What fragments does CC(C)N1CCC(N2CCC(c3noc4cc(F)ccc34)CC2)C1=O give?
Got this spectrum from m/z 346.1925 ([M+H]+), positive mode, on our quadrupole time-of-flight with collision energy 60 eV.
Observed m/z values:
82.0664=24; 94.0662=26; 95.0738=19; 96.0816=61; 108.0821=24; 110.0971=29; 111.1048=16; 112.0766=77; 120.0815=13; 122.0973=59; 138.0357=24; 150.0356=28; 162.0482=14; 164.0510=13; 176.0508=21; 178.0669=44; 190.0673=100; 202.0675=13; 204.0824=63; 247.1243=37
